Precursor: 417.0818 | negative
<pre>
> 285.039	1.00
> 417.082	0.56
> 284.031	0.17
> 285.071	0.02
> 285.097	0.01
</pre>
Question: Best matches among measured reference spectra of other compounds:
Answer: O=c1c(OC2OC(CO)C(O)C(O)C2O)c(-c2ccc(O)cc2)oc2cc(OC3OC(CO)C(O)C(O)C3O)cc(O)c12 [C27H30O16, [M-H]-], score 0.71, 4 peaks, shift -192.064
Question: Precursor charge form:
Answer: [M-H]-
Question: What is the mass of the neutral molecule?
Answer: 418.0900
Question: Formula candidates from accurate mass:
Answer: C15H27ClO7S2 (+1.0 ppm), C13H15FN6O9 (+1.5 ppm), C20H18O10 (-2.2 ppm); 135 CHNOPSFCl formulas within 5 ppm
Question: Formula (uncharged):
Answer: C20H18O10
Question: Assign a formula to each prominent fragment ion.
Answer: 285.039 C15H9O6-, 284.031 C15H8O6-
Question: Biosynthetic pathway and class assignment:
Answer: Shikimates and Phenylpropanoids; Flavonoids; Flavonols
Question: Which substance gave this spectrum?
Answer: Juglanin
Question: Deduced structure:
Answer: O=c1c(OC2OC(CO)C(O)C2O)c(-c2ccc(O)cc2)oc2cc(O)cc(O)c12
Question: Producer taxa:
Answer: Rosa gallica, Polygonum aviculare, among others
Question: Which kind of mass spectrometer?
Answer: Orbitrap ID-X
Question: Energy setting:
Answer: 20% (normalized)
